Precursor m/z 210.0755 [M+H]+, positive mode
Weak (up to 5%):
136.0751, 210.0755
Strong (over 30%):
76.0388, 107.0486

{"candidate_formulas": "C5H12ClN5O2 (+1.3 ppm), C8H13F2NOS (-1.8 ppm), C10H11NO4 (-2.8 ppm), C11H12FNS (+3.7 ppm)", "formula": "C10H11NO4", "fragments": "136.0751 C8H10NO+; 107.0486 C7H7O+; 76.0388 C2H6NO2+", "class": "Organic acids and derivatives / Carboxylic acids and derivatives", "name": "4-Hydroxyphenylacetylglycine", "smiles": "O=C(O)CNC(=O)Cc1ccc(O)cc1", "instrument": "Orbitrap ID-X", "collision_energy": "NCE 15"}
